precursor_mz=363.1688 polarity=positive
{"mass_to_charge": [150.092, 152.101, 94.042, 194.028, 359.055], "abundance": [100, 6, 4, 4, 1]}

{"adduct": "[M+Na]+", "formula": "C20H24N2O3", "fragments": "150.092 C9H12NO+", "smiles": "CCn1c(C)cc(C(=O)N2CC(C(=O)O)C(c3ccccc3)C2)c1C", "instrument": "Bruker timsTOF Pro 2", "collision_energy": "40 eV", "ccs": "195.6"}
